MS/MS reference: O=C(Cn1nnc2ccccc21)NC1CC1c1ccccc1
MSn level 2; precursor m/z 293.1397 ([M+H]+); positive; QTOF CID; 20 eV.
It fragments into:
strong (>30%): 293.1408 [C17H17N4O+]
medium (5-30%): 105.0704 [C8H9+] 117.0704 [C9H9+] 132.0813 [C9H10N+] 161.0715 174.0925 [C11H12NO+] 194.0971
weak (<5%): 91.0550 [C7H7+] 129.0704 131.0497 [C9H7O+] 132.0532 134.0968 [C9H12N+] 146.0973 [C10H12N+] 156.0816 [C11H10N+] 222.0926
Collision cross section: 175.0
